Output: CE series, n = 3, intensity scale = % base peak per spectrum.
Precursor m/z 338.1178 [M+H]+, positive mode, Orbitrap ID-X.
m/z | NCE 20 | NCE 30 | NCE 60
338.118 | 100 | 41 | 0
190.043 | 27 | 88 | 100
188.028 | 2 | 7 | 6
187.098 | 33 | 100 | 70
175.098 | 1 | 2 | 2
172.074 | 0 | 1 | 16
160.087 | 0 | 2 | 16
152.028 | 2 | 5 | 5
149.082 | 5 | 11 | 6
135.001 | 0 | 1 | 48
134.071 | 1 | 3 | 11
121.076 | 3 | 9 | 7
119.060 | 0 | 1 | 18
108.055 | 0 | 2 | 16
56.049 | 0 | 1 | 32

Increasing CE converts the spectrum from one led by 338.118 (C16H16N7S+) to one led by 190.043 (C9H8N3S+).
Major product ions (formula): 190.043 C9H8N3S+; 187.098 C10H11N4+; 172.074 C9H8N4+; 160.087 C9H10N3+; 149.082 C7H9N4+; 135.001 C6H3N2S+; 134.071 C7H8N3+; 56.049 C3H6N+
Q: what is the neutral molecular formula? C16H15N7S
Which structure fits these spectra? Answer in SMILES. Cc1cc(NC2CN(c3ncnc4ccsc34)C2)n2nccc2n1
